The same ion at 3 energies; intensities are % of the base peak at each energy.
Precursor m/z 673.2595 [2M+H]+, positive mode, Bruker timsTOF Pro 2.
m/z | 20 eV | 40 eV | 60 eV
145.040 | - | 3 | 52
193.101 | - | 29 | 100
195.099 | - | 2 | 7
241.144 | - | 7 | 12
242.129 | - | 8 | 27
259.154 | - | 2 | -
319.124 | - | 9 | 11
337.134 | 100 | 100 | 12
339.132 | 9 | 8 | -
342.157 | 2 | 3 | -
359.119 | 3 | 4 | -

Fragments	242.129 C14H16N3O+, 241.144 C14H17N4+, 145.040 C8H5N2O+
Formula	C15H20N4O3S
Smiles	CS(=O)(=O)NCC1CCCCN1C(=O)c1n[nH]c2ccccc12
